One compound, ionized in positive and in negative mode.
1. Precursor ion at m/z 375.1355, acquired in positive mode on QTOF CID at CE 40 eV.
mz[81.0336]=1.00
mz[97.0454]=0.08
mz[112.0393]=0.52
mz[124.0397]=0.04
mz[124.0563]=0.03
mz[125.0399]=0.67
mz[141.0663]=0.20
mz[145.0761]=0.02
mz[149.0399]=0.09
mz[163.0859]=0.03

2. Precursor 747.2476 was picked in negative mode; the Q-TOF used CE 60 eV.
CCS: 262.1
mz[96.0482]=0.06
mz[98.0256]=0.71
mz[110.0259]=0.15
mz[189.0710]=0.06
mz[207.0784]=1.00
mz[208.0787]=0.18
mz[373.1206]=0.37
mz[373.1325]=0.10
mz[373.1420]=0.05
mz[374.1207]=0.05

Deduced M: 374.1282 from 375.1355 as [M+H]+; 374.1274 from 747.2476 as [2M-H]-.
Q: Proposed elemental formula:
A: C19H19FN2O5
Q: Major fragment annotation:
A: from the [2M-H]- precursor, 373.1206 C19H18FN2O5-
Q: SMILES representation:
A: O=C(O)CC(NC(=O)C1CC(=O)N(Cc2ccco2)C1)c1ccc(F)cc1
